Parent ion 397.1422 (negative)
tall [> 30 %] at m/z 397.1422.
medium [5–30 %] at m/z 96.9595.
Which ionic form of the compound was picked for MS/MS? [M+Cl]-
Determine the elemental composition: C20H26O6
Instrument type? Orbitrap ID-X
Collision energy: stepped or merged NCE 20/30/60
